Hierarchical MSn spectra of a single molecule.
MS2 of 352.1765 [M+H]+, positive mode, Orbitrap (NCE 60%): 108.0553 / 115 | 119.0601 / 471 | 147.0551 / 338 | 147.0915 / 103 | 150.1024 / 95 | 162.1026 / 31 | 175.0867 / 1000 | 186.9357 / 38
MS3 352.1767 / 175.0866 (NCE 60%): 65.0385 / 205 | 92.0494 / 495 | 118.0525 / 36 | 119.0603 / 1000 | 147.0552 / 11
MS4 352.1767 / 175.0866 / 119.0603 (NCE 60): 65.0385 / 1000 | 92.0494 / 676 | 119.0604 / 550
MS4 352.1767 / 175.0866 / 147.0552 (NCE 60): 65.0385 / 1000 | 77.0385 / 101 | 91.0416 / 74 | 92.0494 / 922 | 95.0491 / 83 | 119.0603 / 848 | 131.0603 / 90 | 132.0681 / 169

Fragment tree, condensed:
C19H22N5O2+, minus C9H11N3O gives C10H11N2O+, minus C3H4O gives C7H7N2+
C19H22N5O2+, minus C9H11N3O gives C10H11N2O+, minus C2H4 gives C8H7N2O+
{"formula": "C19H21N5O2", "smiles": "C1CC1Cc1ncc(NC(=O)Cn2c(=O)n(CC)c3ccccc32)cn1"}
